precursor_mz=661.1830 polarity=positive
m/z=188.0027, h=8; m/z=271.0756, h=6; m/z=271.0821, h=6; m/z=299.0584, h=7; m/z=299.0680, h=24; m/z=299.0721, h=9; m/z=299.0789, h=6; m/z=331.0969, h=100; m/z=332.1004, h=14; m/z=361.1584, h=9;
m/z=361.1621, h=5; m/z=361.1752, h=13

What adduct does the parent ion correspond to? [2M+H]+
Monoisotopic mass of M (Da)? 330.0886
Elemental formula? C13H18N2O6S
How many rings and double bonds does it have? 6
Report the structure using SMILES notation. CNS(=O)(=O)c1ccc(C(=O)N2CC(C)C(C(=O)OC)C2)o1
MS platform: Bruker timsTOF Pro 2
Which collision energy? 40 eV
Collision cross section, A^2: 241.9
